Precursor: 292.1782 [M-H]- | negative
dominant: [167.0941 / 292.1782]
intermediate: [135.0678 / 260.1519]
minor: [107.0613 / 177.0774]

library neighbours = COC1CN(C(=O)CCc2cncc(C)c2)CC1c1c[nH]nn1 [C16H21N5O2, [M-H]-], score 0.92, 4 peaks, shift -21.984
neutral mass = 293.1852
formula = C14H23N5O2
neutral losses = CH4O (methanol) to 260.1519
groups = amide, methoxy, tertiary amine, pyrrolidine
smiles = CCN(CC(=O)N1CC(OC)C(c2c[nH]nn2)C1)C1CC1
name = 2-[cyclopropyl(ethyl)amino]-1-[(3S,4S)-3-methoxy-4-(1H-1,2,3-triazol-4-yl)pyrrolidin-1-yl]ethan-1-one
instrument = Bruker timsTOF Pro 2
collision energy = 20 eV
ccs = 176.3
